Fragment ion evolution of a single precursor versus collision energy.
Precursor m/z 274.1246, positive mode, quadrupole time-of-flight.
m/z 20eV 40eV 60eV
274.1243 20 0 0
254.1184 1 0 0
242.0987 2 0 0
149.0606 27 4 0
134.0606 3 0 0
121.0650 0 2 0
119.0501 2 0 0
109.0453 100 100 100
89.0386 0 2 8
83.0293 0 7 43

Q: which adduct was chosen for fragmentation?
[M+H]+
Which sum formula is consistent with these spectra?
C16H16FNO2
Any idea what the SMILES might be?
COCc1cccc(C(=O)NCc2ccc(F)cc2)c1
